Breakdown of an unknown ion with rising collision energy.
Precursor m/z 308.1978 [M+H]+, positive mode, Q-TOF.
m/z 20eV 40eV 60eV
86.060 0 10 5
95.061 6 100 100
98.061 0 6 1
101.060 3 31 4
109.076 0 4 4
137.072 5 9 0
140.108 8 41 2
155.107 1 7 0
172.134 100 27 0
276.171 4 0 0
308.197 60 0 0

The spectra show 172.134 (C9H18NO2+) as the strongest signal at low energy, with 95.061 (C5H7N2+) taking its place at high energy.
Main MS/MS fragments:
172.134 C9H18NO2+, 140.108 C8H14NO+, 101.060 C5H9O2+, 95.061 C5H7N2+
Elemental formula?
C16H25N3O3
Top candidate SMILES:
COC(=O)C1CCN(C(=O)CCc2cnn(C)c2)C1C(C)C
Compound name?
methyl (2S,3S)-1-[3-(1-methyl-1H-pyrazol-4-yl)propanoyl]-2-(propan-2-yl)pyrrolidine-3-carboxylate
